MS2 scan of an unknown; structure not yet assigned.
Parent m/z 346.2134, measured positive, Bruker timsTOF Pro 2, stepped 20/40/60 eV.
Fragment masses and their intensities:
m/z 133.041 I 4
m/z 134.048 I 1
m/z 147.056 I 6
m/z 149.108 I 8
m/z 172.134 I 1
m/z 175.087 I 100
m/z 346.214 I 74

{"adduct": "[M+H]+", "formula": "C19H27N3O3", "smiles": "O=C(NCC1CCC2(CCOCC2)O1)Nc1cnc2c(c1)CCCC2"}
